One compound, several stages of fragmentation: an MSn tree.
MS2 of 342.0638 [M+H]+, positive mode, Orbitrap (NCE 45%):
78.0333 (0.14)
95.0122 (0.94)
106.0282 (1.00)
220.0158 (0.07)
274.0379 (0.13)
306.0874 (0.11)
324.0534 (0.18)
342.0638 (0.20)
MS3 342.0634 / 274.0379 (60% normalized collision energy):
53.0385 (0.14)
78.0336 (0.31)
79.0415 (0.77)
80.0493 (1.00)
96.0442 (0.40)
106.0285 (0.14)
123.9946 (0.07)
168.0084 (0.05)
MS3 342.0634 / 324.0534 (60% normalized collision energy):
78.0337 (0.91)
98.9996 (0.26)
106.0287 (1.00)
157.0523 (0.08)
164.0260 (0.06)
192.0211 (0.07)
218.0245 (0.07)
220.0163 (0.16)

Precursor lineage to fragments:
C17H13ClN3O3+, minus C4H4O gives C13H9ClN3O2+
C17H13ClN3O3+, minus H2O gives C17H11ClN3O2+
1. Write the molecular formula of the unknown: C17H12ClN3O3
2. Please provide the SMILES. O=C(Nc1ccc(NC(=O)c2ccco2)c(Cl)c1)c1cccnc1
